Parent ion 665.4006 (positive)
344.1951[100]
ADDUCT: [2M+Na]+
FORMULA: C17H27N3O3
FRAGMENTS: 344.1951 C17H27N3NaO3+
INSTRUMENT: Bruker timsTOF Pro 2
COLLISION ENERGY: 60 eV
CCS: 249.5
